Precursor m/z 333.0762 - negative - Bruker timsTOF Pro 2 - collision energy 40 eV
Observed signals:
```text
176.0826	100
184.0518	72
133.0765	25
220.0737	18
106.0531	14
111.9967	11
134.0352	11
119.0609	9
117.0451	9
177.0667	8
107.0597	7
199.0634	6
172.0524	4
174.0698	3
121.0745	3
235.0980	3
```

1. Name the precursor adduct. [M-H]-
2. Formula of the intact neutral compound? C15H15ClN4O3
3. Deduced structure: O=C(O)c1cn[nH]c1C1CCCCN1C(=O)c1ccncc1Cl
